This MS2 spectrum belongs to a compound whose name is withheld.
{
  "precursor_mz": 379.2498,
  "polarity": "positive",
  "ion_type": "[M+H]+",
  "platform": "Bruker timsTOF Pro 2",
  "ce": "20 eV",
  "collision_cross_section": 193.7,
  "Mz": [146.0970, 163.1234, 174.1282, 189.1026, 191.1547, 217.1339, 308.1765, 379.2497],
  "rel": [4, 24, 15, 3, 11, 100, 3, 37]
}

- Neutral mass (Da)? 378.2420
- Proposed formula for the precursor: C23H31N4O+
- Write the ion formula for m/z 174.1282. C12H16N+
- What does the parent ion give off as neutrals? C4H9N (pyrrolidine) to 308.1765
- Anyone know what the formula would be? C23H30N4O
- Structural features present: secondary amine; tertiary amine; urea; benzene ring; pyrrolidine
- Suggested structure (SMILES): O=C(NCC1NCCc2ccccc21)NC(CN1CCCC1)c1ccccc1
- Which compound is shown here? 1-[1-phenyl-2-(pyrrolidin-1-yl)ethyl]-3-[(1,2,3,4-tetrahydroisoquinolin-1-yl)methyl]urea
